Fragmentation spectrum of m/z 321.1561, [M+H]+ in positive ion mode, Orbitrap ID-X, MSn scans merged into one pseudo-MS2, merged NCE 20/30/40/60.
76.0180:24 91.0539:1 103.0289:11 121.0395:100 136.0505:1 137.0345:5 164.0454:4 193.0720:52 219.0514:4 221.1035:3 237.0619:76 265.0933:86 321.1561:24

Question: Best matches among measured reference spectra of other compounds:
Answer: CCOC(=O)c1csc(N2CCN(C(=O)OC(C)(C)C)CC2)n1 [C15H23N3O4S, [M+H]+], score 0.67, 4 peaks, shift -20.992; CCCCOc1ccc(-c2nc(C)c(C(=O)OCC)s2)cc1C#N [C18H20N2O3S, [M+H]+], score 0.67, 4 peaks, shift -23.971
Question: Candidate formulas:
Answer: C15H20N4O4 (+1.2 ppm), C8H17F5N8 (-2.5 ppm), C13H25N2O5P (-4.0 ppm), C9H21N8O3P (+4.4 ppm); 16 CHNOPSFCl formulas within 5 ppm
Question: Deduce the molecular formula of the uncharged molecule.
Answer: C15H20N4O4
Question: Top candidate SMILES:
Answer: c1(-c2noc(CNC(=O)OC(C)(C)C)n2)ccc(OCC)nc1
